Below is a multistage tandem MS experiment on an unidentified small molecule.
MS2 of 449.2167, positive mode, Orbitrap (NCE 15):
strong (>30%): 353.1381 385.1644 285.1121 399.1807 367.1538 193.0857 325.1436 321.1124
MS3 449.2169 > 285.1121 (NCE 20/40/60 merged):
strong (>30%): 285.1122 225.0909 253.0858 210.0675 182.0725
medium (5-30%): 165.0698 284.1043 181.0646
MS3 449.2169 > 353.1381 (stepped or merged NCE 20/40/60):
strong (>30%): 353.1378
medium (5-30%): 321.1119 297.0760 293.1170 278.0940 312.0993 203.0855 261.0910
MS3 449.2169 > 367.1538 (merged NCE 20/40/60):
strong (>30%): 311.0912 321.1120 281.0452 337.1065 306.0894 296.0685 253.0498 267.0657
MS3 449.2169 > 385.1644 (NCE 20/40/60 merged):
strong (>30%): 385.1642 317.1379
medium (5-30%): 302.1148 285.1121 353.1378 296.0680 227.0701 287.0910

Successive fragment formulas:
C24H33O8+ -(C7H16O4)-> C17H17O4+
C24H33O8+ -(C3H12O3)-> C21H21O5+
C24H33O8+ -(C2H10O3)-> C22H23O5+
C24H33O8+ -(C2H8O2)-> C22H25O6+
{"adduct": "[M+H]+", "formula": "C24H32O8", "class": "Organooxygen compounds", "np_class": "Shikimates and Phenylpropanoids; Lignans; Neolignans", "name": "Asatone", "smiles": "C1(OC)(OC)C(=O)C2(OC)C=C(CC=C)C1C1C(OC)(OC)C(=O)C(OC)=CC12CC=C"}
